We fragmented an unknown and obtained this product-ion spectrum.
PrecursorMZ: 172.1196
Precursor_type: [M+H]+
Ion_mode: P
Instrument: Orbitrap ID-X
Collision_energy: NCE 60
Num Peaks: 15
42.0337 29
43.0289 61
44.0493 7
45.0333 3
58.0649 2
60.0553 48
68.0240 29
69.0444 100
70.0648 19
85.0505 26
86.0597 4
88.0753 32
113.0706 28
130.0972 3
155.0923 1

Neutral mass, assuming [M+H]+: 172.1196 - 1.0073 = 171.1123 Da.
Only C6H13N5O fits within 5 ppm (+1.8 ppm, RDBE 3).
Interpretation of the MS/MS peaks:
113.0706 C5H9N2O+, loss of CH5N3
88.0753 C4H10NO+, loss of C2H4N4
69.0444 C3H5N2+, loss of C3H9N3O
68.0240 C2H2N3+, loss of C4H12N2O
60.0553 CH6N3+, loss of C5H8N2O
43.0289 CH3N2+, loss of C5H11N3O
42.0337 C2H4N+, loss of C4H10N4O
Annotation: N=C(N=C(N)N)N1CCOCC1, C6H13N5O
